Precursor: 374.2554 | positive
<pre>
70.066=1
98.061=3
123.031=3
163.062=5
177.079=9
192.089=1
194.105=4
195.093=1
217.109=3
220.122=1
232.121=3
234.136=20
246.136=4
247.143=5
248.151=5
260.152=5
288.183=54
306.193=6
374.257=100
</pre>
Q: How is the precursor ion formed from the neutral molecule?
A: [M+H]+
Q: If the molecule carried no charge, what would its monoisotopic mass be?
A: 373.2478
Q: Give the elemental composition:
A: C20H31N5O2
Q: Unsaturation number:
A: 8
Q: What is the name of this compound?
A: 4-(cyclopentyloxy)-1-[4-(prop-2-en-1-yl)-5-(pyrrolidine-1-carbonyl)-4H-1,2,4-triazol-3-yl]piperidine
Q: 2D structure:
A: C=CCn1c(C(=O)N2CCCC2)nnc1N1CCC(OC2CCCC2)CC1
Q: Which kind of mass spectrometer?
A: Bruker timsTOF Pro 2
Q: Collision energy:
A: stepped 20/40/60 eV
Q: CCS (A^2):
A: 196.4
